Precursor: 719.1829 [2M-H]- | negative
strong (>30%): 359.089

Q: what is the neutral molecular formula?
C17H16N2O7
What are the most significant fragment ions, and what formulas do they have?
359.089 C17H15N2O7-
MS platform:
Bruker timsTOF Pro 2
Which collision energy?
20 eV
Collision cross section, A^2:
243.2
